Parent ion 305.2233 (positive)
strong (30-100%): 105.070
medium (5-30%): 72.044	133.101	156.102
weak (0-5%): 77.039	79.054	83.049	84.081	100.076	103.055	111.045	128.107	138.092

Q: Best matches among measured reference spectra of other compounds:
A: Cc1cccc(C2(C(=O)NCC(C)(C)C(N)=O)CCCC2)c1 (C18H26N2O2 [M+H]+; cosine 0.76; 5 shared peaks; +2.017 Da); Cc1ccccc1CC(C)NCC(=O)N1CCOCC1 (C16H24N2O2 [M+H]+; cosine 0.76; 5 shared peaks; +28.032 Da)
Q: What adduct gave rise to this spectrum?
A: [M+H]+
Q: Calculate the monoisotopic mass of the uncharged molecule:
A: 304.2151
Q: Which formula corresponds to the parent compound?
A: C18H28N2O2
Q: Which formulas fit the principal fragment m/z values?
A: 156.102 C8H14NO2+; 105.070 C8H9+; 72.044 C3H6NO+
Q: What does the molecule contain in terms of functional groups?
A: amide, secondary amine, benzene ring
Q: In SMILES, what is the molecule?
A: C(c1ccccc1C)C(C)NCC1CCC(C(=O)N(C)C)O1
Q: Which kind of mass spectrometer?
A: Bruker timsTOF Pro 2
Q: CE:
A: 40 eV
Q: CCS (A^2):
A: 172.4
